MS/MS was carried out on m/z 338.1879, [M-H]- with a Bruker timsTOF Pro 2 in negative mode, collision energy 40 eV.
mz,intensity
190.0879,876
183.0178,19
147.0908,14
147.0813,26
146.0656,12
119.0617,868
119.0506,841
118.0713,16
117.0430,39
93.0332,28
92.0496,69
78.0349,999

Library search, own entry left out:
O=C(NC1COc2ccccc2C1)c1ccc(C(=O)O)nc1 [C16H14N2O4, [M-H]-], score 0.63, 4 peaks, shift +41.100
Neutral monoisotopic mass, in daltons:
339.1947
Candidate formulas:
C12H27ClFN7O (+0.6 ppm), C14H31Cl2N5 (-1.4 ppm), C20H25N3O2 (+1.5 ppm), C10H26FN9OS (-3.9 ppm), C15H31FNO4P (-6.8 ppm); 30 CHNOPSFCl formulas within 10 ppm
Determine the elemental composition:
C20H25N3O2
Substructures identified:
phenol; urea; benzene ring; pyridine; pyrrolidine
SMILES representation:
CC(CCc1ccc(O)cc1)NC(=O)N1CCCC1c1ccncc1
